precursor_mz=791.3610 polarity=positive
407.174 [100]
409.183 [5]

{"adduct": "[2M+Na]+", "formula": "C22H25FN2O3", "instrument": "Bruker timsTOF Pro 2", "collision_energy": "20 eV", "ccs": "273.6"}
